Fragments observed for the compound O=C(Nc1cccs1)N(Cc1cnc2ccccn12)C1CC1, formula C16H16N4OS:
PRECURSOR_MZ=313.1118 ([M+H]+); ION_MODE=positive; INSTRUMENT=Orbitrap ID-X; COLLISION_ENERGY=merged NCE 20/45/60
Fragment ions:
313.1119:999[C16H17N4OS+] 188.1181:487[C11H14N3+] 132.0678:337[C8H8N2+] 131.0600:183[C8H7N2+] 119.0600:664[C7H7N2+] 70.0648:54[C4H8N+]
